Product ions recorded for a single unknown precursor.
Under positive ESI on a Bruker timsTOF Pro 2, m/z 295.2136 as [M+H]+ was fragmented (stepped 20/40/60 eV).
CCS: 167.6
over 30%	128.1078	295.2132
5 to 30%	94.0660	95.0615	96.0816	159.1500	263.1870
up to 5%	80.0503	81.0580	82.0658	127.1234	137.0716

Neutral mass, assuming [M+H]+: 295.2136 - 1.0073 = 294.2063 Da.
We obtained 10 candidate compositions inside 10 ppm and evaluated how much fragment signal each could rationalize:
C12H27FN4O3 -1.3 ppm, 77%
C15H26N4O2 +2.5 ppm, 100%
C8H23FN10O +7.8 ppm, 99%
Fragments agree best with C15H26N4O2, which has 5 rings plus double bonds and a +2.5 ppm error.
Candidate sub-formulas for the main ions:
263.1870 C14H23N4O+, loss of methanol (CH4O)
128.1078 C7H14NO+, loss of C8H13N3O
96.0816 C6H10N+, loss of C9H17N3O2
95.0615 C5H7N2+, loss of C10H20N2O2
94.0660 C6H8N+, loss of C9H19N3O2
This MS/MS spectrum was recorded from COC1CC(CN(C)C(=O)CCc2cnn(C)c2)N(C)C1, which has the formula C15H26N4O2.
